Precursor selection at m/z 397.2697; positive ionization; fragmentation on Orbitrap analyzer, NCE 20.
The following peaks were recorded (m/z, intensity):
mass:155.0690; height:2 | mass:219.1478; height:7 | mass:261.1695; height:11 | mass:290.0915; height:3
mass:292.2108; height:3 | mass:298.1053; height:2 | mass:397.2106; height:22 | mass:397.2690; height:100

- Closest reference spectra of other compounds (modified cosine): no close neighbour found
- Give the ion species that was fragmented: [M+H]+
- Neutral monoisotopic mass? 396.2638
- Formula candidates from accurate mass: C17H32F4N6 (-0.1 ppm), C19H38F2N2O2S (+0.5 ppm), C27H34F2 (-1.1 ppm), C15H37N6O4P (+2.6 ppm), C22H32N6O (-3.4 ppm); 21 CHNOPSFCl formulas within 5 ppm
- Formula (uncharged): C22H32N6O
- Assign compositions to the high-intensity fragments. 261.1695 C14H21N4O+, 219.1478 C11H17N5+
